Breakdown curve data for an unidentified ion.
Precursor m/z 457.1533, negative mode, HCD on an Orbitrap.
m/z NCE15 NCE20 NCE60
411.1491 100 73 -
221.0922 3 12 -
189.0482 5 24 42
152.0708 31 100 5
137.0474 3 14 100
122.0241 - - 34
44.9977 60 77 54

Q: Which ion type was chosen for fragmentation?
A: [M+HCOO]-
Q: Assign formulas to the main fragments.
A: 411.1491 C21H23N4O3S-; 221.0922 C11H13N2O3-
Q: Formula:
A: C21H24N4O3S
Q: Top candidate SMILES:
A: COc1cccc(NC(=O)NCCn2nc(-c3ccsc3)cc2C2CC2)c1OC
